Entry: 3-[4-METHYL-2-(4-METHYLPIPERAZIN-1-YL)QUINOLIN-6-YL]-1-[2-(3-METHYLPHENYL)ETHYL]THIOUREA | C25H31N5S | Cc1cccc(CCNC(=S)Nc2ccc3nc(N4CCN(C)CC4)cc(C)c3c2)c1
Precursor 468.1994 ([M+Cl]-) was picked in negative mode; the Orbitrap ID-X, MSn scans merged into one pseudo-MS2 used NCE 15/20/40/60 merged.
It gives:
m/z: 255.161 Int.: 100 | m/z: 432.223 Int.: 95 | m/z: 197.096 Int.: 53 | m/z: 171.080 Int.: 26 | m/z: 196.088 Int.: 17 | m/z: 468.199 Int.: 12 | m/z: 280.157 Int.: 12 | m/z: 57.976 Int.: 10 | m/z: 184.088 Int.: 5 | m/z: 314.144 Int.: 5
m/z: 211.099 Int.: 3 | m/z: 170.085 Int.: 3
